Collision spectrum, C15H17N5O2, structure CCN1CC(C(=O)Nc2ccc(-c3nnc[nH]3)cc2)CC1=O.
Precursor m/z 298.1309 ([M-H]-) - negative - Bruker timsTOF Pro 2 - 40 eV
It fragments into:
- 117.0465,5 C7H5N2-
- 131.0494,9 C9H7O-
- 131.0614,19
- 158.0599,35 C10H8NO-
- 159.0678,100 C8H7N4-
- 170.0739,3
- 171.0684,7 C9H7N4-
- 185.0475,7 C9H5N4O-
- 198.0672,5 C11H8N3O-
- 213.0784,11 C11H9N4O-
- 255.1257,10 C14H15N4O-
- 298.1314,14 C15H16N5O2-
